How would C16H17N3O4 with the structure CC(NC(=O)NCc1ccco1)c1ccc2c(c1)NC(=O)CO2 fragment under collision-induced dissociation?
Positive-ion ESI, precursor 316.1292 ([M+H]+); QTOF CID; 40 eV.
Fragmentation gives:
81.034 3
91.055 11
103.055 5
106.066 9
118.066 2
119.049 14
120.081 12
130.065 3
131.049 5
134.060 4
146.060 3
148.076 34
176.071 100
